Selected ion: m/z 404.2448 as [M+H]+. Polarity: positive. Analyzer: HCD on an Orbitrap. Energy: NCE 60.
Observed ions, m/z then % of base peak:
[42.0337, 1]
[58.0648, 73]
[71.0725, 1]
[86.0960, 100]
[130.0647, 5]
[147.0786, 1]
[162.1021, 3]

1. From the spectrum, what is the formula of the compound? C24H29N5O
2. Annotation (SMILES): Cc1nc2cc(NC(=O)CCc3c[nH]c4ccccc34)ccc2n1CCCN(C)C
3. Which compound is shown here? N-{1-[3-(dimethylamino)propyl]-2-methyl-1H-benzimidazol-5-yl}-3-(1H-indol-3-yl)propanamide
